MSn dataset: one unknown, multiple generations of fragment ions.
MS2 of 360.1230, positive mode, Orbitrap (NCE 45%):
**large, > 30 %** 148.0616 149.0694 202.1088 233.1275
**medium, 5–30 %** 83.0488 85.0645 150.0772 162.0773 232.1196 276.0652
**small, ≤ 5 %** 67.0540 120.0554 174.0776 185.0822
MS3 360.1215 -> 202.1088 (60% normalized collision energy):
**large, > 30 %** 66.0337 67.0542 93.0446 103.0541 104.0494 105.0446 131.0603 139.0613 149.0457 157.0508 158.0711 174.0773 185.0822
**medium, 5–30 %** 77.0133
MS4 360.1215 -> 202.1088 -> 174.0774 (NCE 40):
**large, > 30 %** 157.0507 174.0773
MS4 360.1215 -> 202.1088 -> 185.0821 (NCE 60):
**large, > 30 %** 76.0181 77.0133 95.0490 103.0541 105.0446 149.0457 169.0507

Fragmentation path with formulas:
C17H19ClN5O2+ -(C7H7ClO2)-> C10H12N5+ -(C2H4)-> C8H8N5+
C17H19ClN5O2+ -(C7H7ClO2)-> C10H12N5+ -(H3N)-> C10H9N4+
Adduct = [M+H]+
Formula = C17H18ClN5O2
Smiles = Nc1ncnc2c1c(COc1cccc(Cl)c1)nn2C1CCOCC1
